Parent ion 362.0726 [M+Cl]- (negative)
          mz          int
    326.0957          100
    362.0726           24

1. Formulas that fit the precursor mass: C10H14FN9OS (+1.8 ppm), C17H17N3O2S (-2.9 ppm), C25H13N (-4.9 ppm); 32 CHNOPSFCl formulas within 5 ppm
2. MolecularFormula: C17H17N3O2S
3. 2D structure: O=C(NCCCNC(=O)c1cccs1)c1cc2ccccc2[nH]1
4. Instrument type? Orbitrap ID-X
5. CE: NCE 15%
